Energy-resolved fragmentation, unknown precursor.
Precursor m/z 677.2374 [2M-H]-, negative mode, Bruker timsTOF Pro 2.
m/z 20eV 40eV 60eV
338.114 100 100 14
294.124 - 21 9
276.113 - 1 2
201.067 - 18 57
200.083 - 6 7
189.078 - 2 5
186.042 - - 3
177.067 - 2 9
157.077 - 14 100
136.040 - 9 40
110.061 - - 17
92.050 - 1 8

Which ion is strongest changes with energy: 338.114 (C18H16N3O4-) at the low end, 157.077 (C10H9N2-) at the high end.
From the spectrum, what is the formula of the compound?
C18H17N3O4
Translate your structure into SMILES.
Cc1oc(CNC(=O)c2cnn(-c3ccccc3)c2C)cc1C(=O)O
